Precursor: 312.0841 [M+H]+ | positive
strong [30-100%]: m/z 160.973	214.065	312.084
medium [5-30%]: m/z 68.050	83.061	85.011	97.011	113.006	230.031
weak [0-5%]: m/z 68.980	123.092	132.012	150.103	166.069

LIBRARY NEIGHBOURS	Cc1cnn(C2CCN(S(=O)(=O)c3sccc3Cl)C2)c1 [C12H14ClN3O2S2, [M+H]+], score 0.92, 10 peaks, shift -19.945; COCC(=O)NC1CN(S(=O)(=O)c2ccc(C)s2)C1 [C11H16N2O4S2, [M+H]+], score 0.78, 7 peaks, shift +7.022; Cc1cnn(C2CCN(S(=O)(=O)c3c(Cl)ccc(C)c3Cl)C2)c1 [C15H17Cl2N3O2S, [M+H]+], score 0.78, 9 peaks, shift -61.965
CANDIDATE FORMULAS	C13H17N3O2S2 (+1.9 ppm), C11H22NO3PS2 (-3.4 ppm), C7H13F4N3O6 (+8.9 ppm); 59 CHNOPSFCl formulas within 10 ppm
FORMULA	C13H17N3O2S2
NAME	4-methyl-1-{1-[(4-methylthiophen-2-yl)sulfonyl]pyrrolidin-3-yl}-1H-pyrazole
SMILES	n1(C2CCN(S(=O)(=O)c3cc(C)cs3)C2)cc(C)cn1
INSTRUMENT	Bruker timsTOF Pro 2
COLLISION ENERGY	20/40/60 eV combined
CCS	168.9
